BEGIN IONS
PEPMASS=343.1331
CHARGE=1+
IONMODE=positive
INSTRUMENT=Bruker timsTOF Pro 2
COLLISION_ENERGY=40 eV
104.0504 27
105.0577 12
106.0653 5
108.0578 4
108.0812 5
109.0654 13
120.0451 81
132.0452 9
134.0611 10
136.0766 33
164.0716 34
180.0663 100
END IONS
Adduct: [M+H]+
Neutral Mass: 342.1249
Precursor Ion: C15H23N2O5S+
Fragments: 164.0716 C9H10NO2+; 136.0766 C8H10NO+; 120.0451 C7H6NO+
Formula: C15H22N2O5S
Rdbe: 6
Groups: ester, methoxy, aniline nitrogen, sulfonamide, benzene ring, morpholine
Smiles: COC(=O)CNc1ccc(S(=O)(=O)N2CC(C)OC(C)C2)cc1
